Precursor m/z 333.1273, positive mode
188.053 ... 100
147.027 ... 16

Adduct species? [M+H]+
Q: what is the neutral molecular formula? C17H20N2O3S
Peak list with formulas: 188.053 C11H10NS+
Which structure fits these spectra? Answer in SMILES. Cc1nc(-c2cccc(CNC(=O)C3(O)CCOCC3)c2)cs1
Instrument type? Bruker timsTOF Pro 2
Collision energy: 40 eV
Collision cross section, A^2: 175.1
